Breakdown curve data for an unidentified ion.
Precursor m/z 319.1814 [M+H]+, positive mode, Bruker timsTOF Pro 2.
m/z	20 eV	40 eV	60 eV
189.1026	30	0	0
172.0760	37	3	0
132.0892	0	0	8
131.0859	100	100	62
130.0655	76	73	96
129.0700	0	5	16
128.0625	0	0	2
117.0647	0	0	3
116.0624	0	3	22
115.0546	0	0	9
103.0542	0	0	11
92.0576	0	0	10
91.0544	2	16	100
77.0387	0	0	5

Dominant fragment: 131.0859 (C10H11+) at low energy, 91.0544 (C7H7+) at high energy.
Formula: C21H22N2O
Smiles: O=C(CCc1c[nH]c2ccccc12)NC1CCCc2ccccc21
